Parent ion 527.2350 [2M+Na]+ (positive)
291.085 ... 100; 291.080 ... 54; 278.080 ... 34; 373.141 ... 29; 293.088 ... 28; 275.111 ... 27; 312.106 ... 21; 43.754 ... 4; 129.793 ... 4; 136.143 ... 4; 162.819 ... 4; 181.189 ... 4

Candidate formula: C11H16N4O3. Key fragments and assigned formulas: 275.111 C11H16N4NaO3+. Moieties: methoxy, urea, pyrimidine. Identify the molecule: 1-(5-methoxypyrimidin-4-yl)-3-[(oxolan-2-yl)methyl]urea. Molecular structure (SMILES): COc1cncnc1NC(=O)NCC1CCCO1. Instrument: Bruker timsTOF Pro 2. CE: 20 eV. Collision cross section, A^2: 225.7.
